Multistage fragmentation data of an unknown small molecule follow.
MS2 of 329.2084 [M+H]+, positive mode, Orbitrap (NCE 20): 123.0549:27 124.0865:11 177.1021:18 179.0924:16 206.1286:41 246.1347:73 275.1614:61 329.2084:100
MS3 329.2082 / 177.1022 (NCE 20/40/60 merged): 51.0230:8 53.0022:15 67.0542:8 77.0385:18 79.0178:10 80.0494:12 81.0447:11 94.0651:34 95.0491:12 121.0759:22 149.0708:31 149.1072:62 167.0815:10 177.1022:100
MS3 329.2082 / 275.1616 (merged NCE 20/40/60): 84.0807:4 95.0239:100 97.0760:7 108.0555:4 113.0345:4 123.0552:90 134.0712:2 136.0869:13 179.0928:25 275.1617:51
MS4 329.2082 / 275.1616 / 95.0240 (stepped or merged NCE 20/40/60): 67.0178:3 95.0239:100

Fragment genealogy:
C17H25N6O+, minus C7H12N4 gives C10H13N2O+
C17H25N6O+, minus C4H6 gives C13H19N6O+, minus C9H16N4 gives C4H3N2O+
- Suggest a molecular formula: C17H24N6O
- Structure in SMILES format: CCn1nccc1C(=O)N1CCCCC1c1nncn1CC1CC1
- What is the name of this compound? 2-[4-(CYCLOPROPYLMETHYL)-4H-1,2,4-TRIAZOL-3-YL]-1-(1-ETHYL-1H-PYRAZOLE-5-CARBONYL)PIPERIDINE
